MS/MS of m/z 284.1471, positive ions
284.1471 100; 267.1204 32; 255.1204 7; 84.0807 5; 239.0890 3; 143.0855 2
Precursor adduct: [M+H]+. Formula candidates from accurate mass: C18H21NS (+1.2 ppm), C8H19F2N7S (+2.7 ppm), C9H22ClN5O3 (-4.6 ppm); 8 CHNOPSFCl formulas within 5 ppm. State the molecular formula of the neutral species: C18H21NS. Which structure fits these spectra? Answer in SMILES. Cc1ccc(Sc2ccccc2C2CCNCC2)cc1. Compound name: Tedatioxetine. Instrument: Orbitrap ID-X. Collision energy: 20% (normalized).
